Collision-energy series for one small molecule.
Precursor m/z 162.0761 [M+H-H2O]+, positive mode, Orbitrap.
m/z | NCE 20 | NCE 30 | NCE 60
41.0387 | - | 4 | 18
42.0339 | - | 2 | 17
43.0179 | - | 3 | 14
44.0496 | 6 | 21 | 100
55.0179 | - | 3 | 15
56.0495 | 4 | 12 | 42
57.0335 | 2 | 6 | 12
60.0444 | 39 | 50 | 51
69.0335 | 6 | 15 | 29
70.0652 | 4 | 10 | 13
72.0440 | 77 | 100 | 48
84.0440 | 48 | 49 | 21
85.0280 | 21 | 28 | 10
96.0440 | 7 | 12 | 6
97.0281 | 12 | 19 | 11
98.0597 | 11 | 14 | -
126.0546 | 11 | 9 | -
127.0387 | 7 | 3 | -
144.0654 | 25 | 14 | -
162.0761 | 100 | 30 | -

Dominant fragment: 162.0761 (C6H12NO4+) at low energy, 44.0496 (C2H6N+) at high energy.
Peak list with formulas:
144.0654 C6H10NO3+; 126.0546 C6H8NO2+; 98.0597 C5H8NO+; 97.0281 C5H5O2+; 96.0440 C5H6NO+; 85.0280 C4H5O2+; 84.0440 C4H6NO+; 72.0440 C3H6NO+
Chemical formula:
C6H13NO5
Any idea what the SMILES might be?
OC(CO)C(O)C(O)C(N)C=O
Known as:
2-Amino-2-deoxymannose
